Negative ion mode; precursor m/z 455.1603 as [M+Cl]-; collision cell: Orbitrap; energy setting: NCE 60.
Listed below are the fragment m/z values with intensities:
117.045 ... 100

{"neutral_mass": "420.1910", "formula": "C22H24N6O3", "smiles": "COc1ccc(C2C(C(=O)NCc3nnnn3-c3ccccc3)CCC(=O)N2C)cc1"}
